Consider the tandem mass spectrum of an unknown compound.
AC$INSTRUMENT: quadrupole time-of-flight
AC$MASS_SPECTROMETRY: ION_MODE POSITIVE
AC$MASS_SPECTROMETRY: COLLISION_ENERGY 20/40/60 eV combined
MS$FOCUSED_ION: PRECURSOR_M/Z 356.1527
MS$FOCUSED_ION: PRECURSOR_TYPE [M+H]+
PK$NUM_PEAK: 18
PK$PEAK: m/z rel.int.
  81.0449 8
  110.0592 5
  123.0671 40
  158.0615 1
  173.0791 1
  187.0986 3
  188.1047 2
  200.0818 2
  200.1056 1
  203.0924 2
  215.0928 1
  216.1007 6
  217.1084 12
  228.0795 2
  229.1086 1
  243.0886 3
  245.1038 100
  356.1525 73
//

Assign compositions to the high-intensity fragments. 245.1038 C12H13N4O2+; 217.1084 C11H13N4O+; 216.1007 C13H14NO2+; 123.0671 C5H7N4+; 110.0592 C6H8NO+. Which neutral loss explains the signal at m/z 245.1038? C6H6FN. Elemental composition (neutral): C18H18FN5O2. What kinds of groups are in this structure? methoxy, aniline nitrogen, benzene ring, pyridine, pyrimidine, aryl fluoride. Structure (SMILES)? COc1cc(Cc2cnc(N)nc2N)ccc1OCc1ccc(F)nc1.
